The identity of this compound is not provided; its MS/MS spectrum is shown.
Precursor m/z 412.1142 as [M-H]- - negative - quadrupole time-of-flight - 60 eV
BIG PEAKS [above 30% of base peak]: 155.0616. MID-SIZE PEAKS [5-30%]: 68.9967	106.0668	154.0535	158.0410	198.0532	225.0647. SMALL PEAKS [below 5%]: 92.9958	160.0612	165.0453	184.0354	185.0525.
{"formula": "C19H14F3N7O", "smiles": "Cc1ccccc1-n1ncc(C(=O)Nc2ccc(-n3nccn3)nc2)c1C(F)(F)F", "name": "1-(2-methylphenyl)-N-[6-(2H-1,2,3-triazol-2-yl)pyridin-3-yl]-5-(trifluoromethyl)-1H-pyrazole-4-carboxamide"}
